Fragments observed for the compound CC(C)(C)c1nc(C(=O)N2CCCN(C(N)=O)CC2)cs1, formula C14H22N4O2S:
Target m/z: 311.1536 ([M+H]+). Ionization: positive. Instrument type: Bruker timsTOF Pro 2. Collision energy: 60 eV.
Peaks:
83.9909 13 C3H2NS+
111.9861 51 C4H2NOS+
152.0174 3 C7H6NOS+
155.0279 3 C6H7N2OS+
167.0648 4 C8H11N2S+
168.0489 100 C8H10NOS+
186.0585 2
195.0597 2 C9H11N2OS+
238.0657 3 C10H12N3O2S+
264.0803 4 C12H14N3O2S+
278.0962 9 C13H16N3O2S+
